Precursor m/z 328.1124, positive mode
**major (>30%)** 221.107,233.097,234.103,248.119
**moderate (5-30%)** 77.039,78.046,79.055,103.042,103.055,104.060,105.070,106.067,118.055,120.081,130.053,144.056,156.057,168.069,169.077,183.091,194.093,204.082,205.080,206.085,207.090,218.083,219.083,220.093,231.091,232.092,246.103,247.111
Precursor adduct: [M+H]+. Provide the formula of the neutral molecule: C17H17N3O2S. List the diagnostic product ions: 77.039 = phenyl. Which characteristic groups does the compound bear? sulfone; aniline nitrogen; benzene ring; pyrimidine. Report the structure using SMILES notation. c1(C)cc(C)cc(Nc2ncnc3ccc(S(C)(=O)=O)cc23)c1. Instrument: Bruker timsTOF Pro 2. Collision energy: 60 eV. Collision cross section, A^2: 173.5.
